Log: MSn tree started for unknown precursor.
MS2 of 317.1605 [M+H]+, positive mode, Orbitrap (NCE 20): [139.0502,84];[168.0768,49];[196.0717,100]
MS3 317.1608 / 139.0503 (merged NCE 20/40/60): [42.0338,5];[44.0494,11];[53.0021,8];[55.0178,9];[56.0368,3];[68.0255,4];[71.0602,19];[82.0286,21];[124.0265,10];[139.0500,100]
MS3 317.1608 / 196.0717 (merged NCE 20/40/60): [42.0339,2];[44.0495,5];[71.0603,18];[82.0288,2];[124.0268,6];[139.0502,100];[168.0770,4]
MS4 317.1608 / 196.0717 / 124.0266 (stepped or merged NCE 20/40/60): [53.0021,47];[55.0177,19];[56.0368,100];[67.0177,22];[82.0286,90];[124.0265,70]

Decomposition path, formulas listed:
C16H21N4O3+, minus C10H14N2O gives C6H7N2O2+
C16H21N4O3+, minus C8H11N gives C8H10N3O3+, minus C3H6NO gives C5H4N2O2+
Molecular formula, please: C16H20N4O3. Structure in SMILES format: COc1nn(C)cc1C(=O)NCC(=O)Nc1cccc(C)c1C.
